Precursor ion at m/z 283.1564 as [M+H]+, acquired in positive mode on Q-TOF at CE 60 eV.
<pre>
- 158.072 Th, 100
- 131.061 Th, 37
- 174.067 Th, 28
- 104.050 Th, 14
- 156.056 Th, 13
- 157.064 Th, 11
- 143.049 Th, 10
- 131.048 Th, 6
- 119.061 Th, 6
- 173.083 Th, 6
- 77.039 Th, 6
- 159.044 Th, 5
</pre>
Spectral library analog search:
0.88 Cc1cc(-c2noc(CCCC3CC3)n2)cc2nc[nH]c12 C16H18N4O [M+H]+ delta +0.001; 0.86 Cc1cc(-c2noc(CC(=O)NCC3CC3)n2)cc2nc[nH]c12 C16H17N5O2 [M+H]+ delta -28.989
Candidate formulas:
C12H26O5S (-3.4 ppm), C16H18N4O (+3.8 ppm), C16H26S2 (+5.4 ppm), C14H28Cl2O (-9.2 ppm); 20 CHNOPSFCl formulas within 10 ppm
What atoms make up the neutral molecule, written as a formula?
C16H18N4O
Main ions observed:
173.083 C9H9N4+; 131.061 C8H7N2+; 119.061 C7H7N2+; 77.039 C6H5+
How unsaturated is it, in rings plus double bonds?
10
Write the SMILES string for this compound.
Cc1cc(-c2noc(C(C)(C)C3CC3)n2)cc2nc[nH]c12
